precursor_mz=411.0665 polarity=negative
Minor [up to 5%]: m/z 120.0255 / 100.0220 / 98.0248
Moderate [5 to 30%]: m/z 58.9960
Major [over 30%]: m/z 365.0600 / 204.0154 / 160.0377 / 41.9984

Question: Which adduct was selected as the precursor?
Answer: [M+HCOO]-
Question: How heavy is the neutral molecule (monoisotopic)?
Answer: 366.0684
Question: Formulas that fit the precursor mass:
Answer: C14H17F3N2O2S2 (-0.2 ppm), C16H15FN2O5S (-0.7 ppm), C12H18ClF3O7 (-2.8 ppm), C11H15F5N2O4S (+2.8 ppm); 80 CHNOPSFCl formulas within 5 ppm
Question: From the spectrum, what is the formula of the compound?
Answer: C14H17F3N2O2S2
Question: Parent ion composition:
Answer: C15H18F3N2O4S2-
Question: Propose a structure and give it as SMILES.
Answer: O=C(NCC1(O)CSCCSC1)Nc1ccc(C(F)(F)F)cc1
Question: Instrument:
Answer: Orbitrap ID-X, MSn scans merged into one pseudo-MS2
Question: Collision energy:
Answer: merged NCE 15/20/40/60
